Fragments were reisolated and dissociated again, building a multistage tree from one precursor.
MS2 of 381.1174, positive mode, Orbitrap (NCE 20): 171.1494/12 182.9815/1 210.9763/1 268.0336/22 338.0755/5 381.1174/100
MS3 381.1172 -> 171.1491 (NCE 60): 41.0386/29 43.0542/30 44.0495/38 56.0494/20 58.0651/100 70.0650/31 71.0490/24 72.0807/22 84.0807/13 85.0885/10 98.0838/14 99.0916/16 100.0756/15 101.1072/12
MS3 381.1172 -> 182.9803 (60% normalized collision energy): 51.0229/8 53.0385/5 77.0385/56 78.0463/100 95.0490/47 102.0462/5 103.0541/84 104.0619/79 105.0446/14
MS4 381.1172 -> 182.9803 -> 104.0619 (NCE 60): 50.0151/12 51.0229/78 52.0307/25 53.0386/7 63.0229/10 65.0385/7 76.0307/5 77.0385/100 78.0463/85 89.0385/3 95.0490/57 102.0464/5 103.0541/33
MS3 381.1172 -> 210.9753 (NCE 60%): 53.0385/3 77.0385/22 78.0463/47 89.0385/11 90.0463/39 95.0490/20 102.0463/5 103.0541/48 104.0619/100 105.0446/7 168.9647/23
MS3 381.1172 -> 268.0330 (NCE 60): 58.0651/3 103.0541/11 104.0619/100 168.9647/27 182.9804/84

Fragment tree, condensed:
C18H26BrN2O2+ -(C9H7BrO)-> C9H19N2O+
C18H26BrN2O2+ -(C10H18N2O2)-> C8H8Br+ -(Br)-> C8H8+
C18H26BrN2O2+ -(C9H18N2O)-> C9H8BrO+
C18H26BrN2O2+ -(C6H11NO)-> C12H15BrNO+
- Which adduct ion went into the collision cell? [M+H]+
- Elemental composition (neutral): C18H25BrN2O2
- Name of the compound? 3-(2-bromophenyl)-1-[4-(oxolan-3-yl)-1,4-diazepan-1-yl]propan-1-one
- Structure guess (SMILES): O=C(CCc1ccccc1Br)N1CCCN(C2CCOC2)CC1
